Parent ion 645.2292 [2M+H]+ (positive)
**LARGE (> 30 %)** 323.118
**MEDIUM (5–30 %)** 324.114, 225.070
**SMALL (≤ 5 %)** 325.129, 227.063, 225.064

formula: C14H18N4O3S
fragments: 323.118 C14H19N4O3S+
instrument: Bruker timsTOF Pro 2
collision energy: 20 eV
ccs: 232.6
